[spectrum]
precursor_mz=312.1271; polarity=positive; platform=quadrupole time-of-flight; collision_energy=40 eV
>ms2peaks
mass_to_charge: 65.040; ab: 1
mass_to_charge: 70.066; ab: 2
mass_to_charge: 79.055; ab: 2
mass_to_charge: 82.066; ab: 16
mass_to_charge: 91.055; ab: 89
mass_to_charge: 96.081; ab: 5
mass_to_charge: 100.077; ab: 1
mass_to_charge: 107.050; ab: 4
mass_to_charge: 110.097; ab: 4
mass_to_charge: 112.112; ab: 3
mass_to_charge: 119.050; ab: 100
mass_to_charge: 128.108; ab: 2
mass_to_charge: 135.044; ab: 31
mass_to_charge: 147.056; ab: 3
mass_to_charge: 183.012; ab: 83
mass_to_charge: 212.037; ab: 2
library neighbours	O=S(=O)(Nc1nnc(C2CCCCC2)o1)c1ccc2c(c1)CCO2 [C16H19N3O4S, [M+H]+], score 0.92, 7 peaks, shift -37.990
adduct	[M+H]+
formula	C15H21NO4S
smiles	CCC1(O)CCN(S(=O)(=O)c2cccc3c2OCC3)CC1
name	1-(2,3-dihydro-1-benzofuran-7-sulfonyl)-4-ethylpiperidin-4-ol
